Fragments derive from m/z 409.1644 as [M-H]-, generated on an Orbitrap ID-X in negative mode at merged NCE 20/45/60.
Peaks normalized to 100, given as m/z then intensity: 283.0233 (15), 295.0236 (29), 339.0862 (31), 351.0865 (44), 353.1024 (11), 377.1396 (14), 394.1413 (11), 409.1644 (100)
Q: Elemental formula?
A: C24H26O6
Q: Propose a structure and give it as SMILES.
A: COc1c(O)cc2oc3cc4c(c(O)c3c(=O)c2c1CC=C(C)C)CCC(C)(C)O4
Q: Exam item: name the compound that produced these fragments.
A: 3-isomangostin
Q: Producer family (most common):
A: Clusiaceae
